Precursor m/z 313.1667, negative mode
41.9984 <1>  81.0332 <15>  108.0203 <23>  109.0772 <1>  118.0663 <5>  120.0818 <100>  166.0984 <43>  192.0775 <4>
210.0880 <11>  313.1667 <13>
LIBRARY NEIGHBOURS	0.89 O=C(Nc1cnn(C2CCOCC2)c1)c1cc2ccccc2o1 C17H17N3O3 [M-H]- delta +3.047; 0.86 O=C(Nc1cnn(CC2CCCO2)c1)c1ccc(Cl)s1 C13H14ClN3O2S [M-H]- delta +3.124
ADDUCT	[M-H]-
NEUTRAL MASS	314.1743
FORMULA	C17H22N4O2
FRAGMENTS	166.0984 C8H12N3O-; 120.0818 C8H10N-; 108.0203 C4H2N3O-
RDBE	9
SMILES	Cc1ccc(NC(=O)Nc2cnn(C3CCOCC3)c2)cc1C
INSTRUMENT	Orbitrap ID-X, MSn scans merged into one pseudo-MS2
COLLISION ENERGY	NCE 15/20/40/60 merged
